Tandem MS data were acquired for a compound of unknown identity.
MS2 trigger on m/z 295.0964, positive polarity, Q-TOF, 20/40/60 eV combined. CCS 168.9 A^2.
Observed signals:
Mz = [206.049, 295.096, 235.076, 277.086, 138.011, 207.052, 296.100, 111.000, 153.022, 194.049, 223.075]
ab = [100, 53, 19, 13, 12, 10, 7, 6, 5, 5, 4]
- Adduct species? [M+H]+
- Precursor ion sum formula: C13H16ClN4O2+
- Product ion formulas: 277.086 C13H14ClN4O+, 235.076 C11H12ClN4+, 206.049 C10H9ClN3+
- m/z 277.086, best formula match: C13H14ClN4O+
- Neutral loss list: H2O (water) to 277.086
- Write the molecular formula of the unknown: C13H15ClN4O2
- Which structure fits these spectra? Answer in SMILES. COCC(=O)NCCc1nc(-c2ccc(Cl)cc2)n[nH]1
